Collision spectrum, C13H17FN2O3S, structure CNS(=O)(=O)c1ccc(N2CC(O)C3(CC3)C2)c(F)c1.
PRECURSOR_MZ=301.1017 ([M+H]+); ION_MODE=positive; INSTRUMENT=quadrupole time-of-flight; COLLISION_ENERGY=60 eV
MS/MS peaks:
strong (>30%): 121.033 123.049
medium (5-30%): 77.039 93.014 [C6H2F+] 94.023 [C6H3F+] 122.041 [C7H5FN+] 161.065
Ion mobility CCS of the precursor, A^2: 170.7
